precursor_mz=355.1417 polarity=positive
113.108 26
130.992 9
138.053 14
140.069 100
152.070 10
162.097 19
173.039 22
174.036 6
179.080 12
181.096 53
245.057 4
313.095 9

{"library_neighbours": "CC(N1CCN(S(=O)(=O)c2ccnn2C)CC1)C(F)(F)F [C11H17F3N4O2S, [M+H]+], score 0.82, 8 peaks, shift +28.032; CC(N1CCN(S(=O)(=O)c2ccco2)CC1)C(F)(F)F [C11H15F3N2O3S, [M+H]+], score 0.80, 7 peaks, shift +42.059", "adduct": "[M+H]+", "candidate_formulas": "C13H21F3N4O2S (+2.0 ppm), C16H26ClF2O2P (+4.9 ppm), C13H18F4N4O3 (+8.2 ppm), C17H24Cl2N4 (-9.5 ppm), C12H20F6N2O3 (-9.6 ppm); 77 CHNOPSFCl formulas within 10 ppm", "formula": "C13H21F3N4O2S", "precursor_ion": "C13H22F3N4O2S+", "fragments": "313.095 C10H16F3N4O2S+, 245.057 C7H12F3N2O2S+, 181.096 C7H12F3N2+, 140.069 C5H9F3N+, 138.053 C5H7F3N+, 130.992 C3H3N2O2S+, 113.108 C6H13N2+", "smiles": "FC(F)(F)C(C)N1CCN(S(=O)(=O)c2cn(C(C)C)cn2)CC1", "instrument": "Bruker timsTOF Pro 2", "collision_energy": "40 eV", "ccs": "173.6"}
